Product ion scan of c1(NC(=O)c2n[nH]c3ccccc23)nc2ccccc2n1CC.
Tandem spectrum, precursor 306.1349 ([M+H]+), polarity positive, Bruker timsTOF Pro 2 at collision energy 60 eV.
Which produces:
MZ 89.0386 INT 18
MZ 90.0342 INT 87
MZ 92.0499 INT 12
MZ 117.0452 INT 43 C7H5N2+
MZ 119.0606 INT 5 C7H7N2+
MZ 132.0559 INT 8 C7H6N3+
MZ 133.0639 INT 12
MZ 134.0717 INT 27 C7H8N3+
MZ 145.0402 INT 100 C8H5N2O+
MZ 160.0512 INT 22 C8H6N3O+
MZ 162.1031 INT 7 C9H12N3+
MZ 170.0719 INT 4 C10H8N3+
CCS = 171.2
